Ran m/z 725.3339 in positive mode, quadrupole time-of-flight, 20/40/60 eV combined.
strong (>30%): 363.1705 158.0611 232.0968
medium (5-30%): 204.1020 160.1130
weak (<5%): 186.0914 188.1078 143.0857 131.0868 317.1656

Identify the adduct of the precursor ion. [2M+H]+. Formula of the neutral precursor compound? C22H22N2O3. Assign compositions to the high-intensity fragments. 363.1705 C22H23N2O3+, 232.0968 C13H14NO3+, 158.0611 C10H8NO+. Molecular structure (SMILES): Cn1c(C(=O)N2CCC(C(=O)O)(c3ccccc3)CC2)cc2ccccc21. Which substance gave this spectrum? 1-(1-methyl-1H-indole-2-carbonyl)-4-phenylpiperidine-4-carboxylic acid.
